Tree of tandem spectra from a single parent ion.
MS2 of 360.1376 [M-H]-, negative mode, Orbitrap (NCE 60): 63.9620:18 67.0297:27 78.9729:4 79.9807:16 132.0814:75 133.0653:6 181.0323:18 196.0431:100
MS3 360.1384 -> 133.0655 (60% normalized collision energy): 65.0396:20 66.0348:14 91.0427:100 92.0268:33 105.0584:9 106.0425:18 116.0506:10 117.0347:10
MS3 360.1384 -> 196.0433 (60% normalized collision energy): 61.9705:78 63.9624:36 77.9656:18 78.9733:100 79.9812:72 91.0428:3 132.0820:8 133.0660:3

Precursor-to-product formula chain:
C18H22N3O3S- -(C9H12N2O)-> C9H10NO2S-
- Which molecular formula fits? C18H23N3O3S
- Inferred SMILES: O=S(=O)(NC1CC(Cn2cccn2)CC1O)c1cccc(C2CC2)c1
